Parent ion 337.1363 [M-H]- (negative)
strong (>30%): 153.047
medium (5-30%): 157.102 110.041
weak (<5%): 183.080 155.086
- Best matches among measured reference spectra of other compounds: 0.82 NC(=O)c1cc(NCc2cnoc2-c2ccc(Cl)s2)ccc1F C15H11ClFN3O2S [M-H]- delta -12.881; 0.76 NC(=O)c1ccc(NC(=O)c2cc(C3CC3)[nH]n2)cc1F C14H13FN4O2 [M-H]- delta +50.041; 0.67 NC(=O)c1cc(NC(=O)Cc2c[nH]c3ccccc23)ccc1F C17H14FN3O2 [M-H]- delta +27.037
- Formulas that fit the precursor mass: C14H27ClN2O3S (+1.4 ppm), C20H19FN2O2 (+1.5 ppm), C15H25F2O4P (-6.7 ppm); 53 CHNOPSFCl formulas within 10 ppm
- Assigned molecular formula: C20H19FN2O2
- Which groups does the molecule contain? amide, benzene ring, aryl fluoride
- Deduced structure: NC(=O)c1cc(NC(=O)C2CC23CCCc2ccccc23)ccc1F
- Which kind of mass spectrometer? Bruker timsTOF Pro 2
- Energy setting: 40 eV
- CCS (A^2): 185.9
